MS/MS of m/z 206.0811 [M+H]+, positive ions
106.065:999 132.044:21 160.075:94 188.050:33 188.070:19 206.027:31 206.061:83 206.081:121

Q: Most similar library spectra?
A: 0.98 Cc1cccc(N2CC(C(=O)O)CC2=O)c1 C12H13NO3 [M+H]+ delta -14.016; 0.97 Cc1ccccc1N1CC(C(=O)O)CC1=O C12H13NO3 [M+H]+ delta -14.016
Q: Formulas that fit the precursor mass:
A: C11H11NO3 (-0.3 ppm), C9H13F2NS (+0.7 ppm), C6H12ClN5O (+3.8 ppm), C5H12N5O2P (+4.7 ppm)
Q: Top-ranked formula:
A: C11H11NO3
Q: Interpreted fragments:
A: 160.075 C10H10NO+, 106.065 C7H8N+
Q: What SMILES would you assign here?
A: O=C(O)C1CC(=O)N(c2ccccc2)C1
Q: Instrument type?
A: Orbitrap ID-X
Q: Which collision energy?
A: NCE 30
